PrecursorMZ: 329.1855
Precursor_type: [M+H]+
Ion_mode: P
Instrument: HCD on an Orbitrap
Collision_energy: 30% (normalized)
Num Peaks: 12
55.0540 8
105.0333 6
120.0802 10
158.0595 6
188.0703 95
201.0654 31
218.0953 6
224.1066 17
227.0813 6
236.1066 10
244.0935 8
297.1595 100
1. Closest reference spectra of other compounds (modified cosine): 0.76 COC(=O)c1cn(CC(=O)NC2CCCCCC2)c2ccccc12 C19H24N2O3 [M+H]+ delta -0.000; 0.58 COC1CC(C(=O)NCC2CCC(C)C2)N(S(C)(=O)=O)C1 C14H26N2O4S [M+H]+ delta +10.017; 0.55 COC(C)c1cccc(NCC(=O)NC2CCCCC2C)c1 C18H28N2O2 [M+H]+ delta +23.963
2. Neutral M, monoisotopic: 328.1787
3. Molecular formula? C19H24N2O3
4. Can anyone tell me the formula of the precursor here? C19H25N2O3+
5. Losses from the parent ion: CH4O (methanol) to 297.1595
6. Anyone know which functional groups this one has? ester, amide, methoxy, benzene ring, indole, piperidine
7. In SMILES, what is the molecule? COC(=O)c1cn(CC(=O)N2C(C)CCCC2C)c2ccccc12
